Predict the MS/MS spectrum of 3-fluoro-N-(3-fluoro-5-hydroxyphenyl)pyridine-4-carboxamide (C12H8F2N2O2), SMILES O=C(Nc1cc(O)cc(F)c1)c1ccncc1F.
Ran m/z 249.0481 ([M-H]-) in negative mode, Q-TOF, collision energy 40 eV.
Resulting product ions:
152.015 <100>
96.026 <51>
76.019 <13>
109.010 <13>
89.003 <12>
181.040 <3>
88.020 <2>
